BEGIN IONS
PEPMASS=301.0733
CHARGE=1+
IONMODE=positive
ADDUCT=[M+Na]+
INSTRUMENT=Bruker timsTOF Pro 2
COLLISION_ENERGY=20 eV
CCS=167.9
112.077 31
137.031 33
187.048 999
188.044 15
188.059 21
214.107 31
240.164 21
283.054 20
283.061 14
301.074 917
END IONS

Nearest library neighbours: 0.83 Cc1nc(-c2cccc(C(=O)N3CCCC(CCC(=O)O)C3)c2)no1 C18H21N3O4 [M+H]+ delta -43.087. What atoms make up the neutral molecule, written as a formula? C12H14N4O2S. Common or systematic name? 2-(2,4-dimethyl-6-oxo-1,6-dihydropyrimidin-5-yl)-N-(4-methyl-1,3-thiazol-2-yl)acetamide. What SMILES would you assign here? Cc1csc(NC(=O)Cc2c(C)nc(C)[nH]c2=O)n1.
